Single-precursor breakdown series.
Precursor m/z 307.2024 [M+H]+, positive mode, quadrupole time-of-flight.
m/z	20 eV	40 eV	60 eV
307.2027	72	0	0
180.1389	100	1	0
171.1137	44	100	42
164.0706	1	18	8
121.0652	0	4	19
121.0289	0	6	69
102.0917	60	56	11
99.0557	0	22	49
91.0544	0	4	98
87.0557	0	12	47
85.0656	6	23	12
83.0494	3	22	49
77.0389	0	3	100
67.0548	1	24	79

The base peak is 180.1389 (C11H18NO+) when the collision energy is low and 77.0389 (C6H5+) when it is high.
Assign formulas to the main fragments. 180.1389 C11H18NO+; 171.1137 C8H15N2O2+; 164.0706 C9H10NO2+; 121.0652 C8H9O+; 102.0917 C5H12NO+; 99.0557 C4H7N2O+; 91.0544 C7H7+; 87.0557 C3H7N2O+. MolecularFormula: C17H26N2O3. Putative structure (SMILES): CC(C)c1ccccc1OCCNC(=O)NCC1CCOC1.
